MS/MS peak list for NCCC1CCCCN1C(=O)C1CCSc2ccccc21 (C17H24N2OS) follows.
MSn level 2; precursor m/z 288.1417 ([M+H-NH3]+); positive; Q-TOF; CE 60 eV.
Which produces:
103.055  351 (C8H7+); 115.055  999 (C9H7+); 134.020  702 (C8H6S+); 149.043  215 (C9H9S+); 183.020  68
CCS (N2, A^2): 161.6
